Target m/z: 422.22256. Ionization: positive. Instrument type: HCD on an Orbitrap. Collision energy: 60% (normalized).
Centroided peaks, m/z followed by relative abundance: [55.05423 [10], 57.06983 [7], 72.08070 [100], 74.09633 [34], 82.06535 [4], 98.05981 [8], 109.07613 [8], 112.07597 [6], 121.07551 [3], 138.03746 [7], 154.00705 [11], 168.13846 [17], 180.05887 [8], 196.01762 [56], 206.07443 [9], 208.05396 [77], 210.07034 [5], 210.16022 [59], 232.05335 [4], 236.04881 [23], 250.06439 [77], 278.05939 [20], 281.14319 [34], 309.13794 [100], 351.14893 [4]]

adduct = [M+H]+
formula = C20H31N5O3S
name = N-BUTYL-1-[4-ACETAMIDO-5-(PYRROLIDINE-1-CARBONYL)-1,3-THIAZOL-2-YL]PIPERIDINE-4-CARBOXAMIDE
smiles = CCCCNC(=O)C1CCN(c2nc(NC(C)=O)c(C(=O)N3CCCC3)s2)CC1
